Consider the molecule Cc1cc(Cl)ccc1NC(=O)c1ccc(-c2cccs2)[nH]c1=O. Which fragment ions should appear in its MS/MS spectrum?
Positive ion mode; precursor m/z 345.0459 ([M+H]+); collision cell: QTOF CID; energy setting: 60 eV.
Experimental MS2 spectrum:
strong (>30%): 204.012 [C10H6NO2S+] 148.022 [C8H6NS+] 121.011
medium (5-30%): 263.063 [C16H11N2S+] 176.017 [C9H6NOS+] 133.011 120.008 [C6H2NO2+] 110.990 110.007 104.050 [C7H6N+] 89.039 [C7H5+]
weak (<5%): 292.066 [C17H12N2OS+]
Collision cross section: 261.4
